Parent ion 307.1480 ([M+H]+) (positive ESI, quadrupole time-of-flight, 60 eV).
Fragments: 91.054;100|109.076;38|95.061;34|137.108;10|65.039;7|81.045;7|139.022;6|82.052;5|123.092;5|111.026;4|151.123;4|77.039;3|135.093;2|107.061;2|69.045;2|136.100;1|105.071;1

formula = C16H22N2O2S
smiles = Cc1cccc(S(=O)(=O)CCCn2ccnc2C(C)C)c1
name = 1-[3-(3-methylbenzenesulfonyl)propyl]-2-(propan-2-yl)-1H-imidazole
